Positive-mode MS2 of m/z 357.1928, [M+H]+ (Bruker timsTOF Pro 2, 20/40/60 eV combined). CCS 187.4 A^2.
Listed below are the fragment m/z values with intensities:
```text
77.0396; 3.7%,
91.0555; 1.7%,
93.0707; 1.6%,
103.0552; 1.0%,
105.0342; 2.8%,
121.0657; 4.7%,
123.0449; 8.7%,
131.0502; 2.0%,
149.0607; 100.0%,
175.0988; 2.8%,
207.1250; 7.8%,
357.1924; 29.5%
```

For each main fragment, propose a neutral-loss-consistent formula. 207.1250 C10H15N4O+, 149.0607 C9H9O2+, 123.0449 C7H7O2+, 121.0657 C8H9O+, 77.0396 C6H5+. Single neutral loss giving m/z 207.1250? C9H10O2. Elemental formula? C19H24N4O3. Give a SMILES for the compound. COC1CC(c2nc(C3CC3)n[nH]2)N(Cc2ccc3c(c2)OCCO3)C1.
